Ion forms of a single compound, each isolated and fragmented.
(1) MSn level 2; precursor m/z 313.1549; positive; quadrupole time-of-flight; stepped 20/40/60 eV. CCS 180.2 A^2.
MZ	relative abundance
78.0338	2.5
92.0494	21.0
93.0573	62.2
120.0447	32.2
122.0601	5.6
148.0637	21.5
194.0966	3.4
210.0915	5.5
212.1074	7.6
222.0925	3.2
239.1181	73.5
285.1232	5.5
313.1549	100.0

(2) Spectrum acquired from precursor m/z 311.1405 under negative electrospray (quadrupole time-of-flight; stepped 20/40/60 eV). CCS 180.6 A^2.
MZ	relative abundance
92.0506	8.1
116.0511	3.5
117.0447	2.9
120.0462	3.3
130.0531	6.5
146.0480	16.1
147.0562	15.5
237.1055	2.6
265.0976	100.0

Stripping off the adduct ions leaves 312.1476 from 313.1549 as [M+H]+, 312.1478 from 311.1405 as [M-H]-.
{"formula": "C18H20N2O3", "fragments": "from the [M+H]+ precursor, 239.1181 C15H15N2O+, 148.0637 C8H8N2O+, 120.0447 C7H6NO+, 93.0573 C6H7N+, 92.0494 C6H6N+", "smiles": "O=C(OCC)C(Cc1ccccc1)NC(=O)c1ccc(C)nc1"}
